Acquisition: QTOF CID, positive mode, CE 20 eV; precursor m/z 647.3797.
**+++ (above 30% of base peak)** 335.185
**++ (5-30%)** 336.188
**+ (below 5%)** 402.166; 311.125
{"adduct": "[2M+Na]+", "neutral_mass": "312.1950", "formula": "C18H24N4O"}
